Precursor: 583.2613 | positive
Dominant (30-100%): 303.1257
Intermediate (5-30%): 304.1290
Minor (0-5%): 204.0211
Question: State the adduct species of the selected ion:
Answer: [2M+Na]+
Question: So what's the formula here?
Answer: C13H20N4OS
Question: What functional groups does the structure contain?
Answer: urea
Question: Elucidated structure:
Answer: CCC1(C)CN(C(=O)NCc2nnc(C3CC3)s2)C1
Question: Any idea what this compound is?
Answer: N-[(5-cyclopropyl-1,3,4-thiadiazol-2-yl)methyl]-3-ethyl-3-methylazetidine-1-carboxamide
Question: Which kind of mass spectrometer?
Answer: Bruker timsTOF Pro 2
Question: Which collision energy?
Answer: stepped 20/40/60 eV
Question: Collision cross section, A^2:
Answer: 244.4
